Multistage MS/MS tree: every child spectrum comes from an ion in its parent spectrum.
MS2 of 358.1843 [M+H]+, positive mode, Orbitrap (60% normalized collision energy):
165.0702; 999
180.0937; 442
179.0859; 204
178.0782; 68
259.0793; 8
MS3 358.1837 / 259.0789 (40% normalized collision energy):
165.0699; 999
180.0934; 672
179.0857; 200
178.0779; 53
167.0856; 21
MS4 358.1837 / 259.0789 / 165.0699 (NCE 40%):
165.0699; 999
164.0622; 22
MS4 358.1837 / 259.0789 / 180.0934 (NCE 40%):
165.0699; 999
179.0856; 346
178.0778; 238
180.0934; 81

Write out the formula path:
C21H28NO2S+, minus C6H13N gives C15H15O2S+, minus CH3O2S gives C14H12+
Question: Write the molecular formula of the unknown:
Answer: C21H27NO2S
Question: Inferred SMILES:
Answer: Cc1ccc(C(NC2CCCCC2)c2cccc(S(C)(=O)=O)c2)cc1
